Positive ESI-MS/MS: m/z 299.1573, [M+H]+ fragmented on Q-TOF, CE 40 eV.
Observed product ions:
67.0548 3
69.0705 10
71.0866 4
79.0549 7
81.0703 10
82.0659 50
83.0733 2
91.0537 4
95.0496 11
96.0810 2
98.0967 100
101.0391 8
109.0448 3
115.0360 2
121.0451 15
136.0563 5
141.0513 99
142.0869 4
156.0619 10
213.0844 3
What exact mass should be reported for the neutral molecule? 298.1493
Can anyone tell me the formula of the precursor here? C15H21F2N2O2+
Assigned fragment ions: 141.0513 C8H7F2+, 98.0967 C6H12N+, 82.0659 C5H8N+
Propose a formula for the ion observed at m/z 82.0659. C5H8N+
Going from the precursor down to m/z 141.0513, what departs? C7H14N2O2
Diagnostic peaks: 91.0537 = benzyl/tropylium
Top-ranked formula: C15H20F2N2O2
Compute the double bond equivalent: 6
Groups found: alcohol; urea; benzene ring; piperidine; aryl fluoride
Assigned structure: CC1(O)CCN(C(=O)NCCc2ccc(F)c(F)c2)CC1
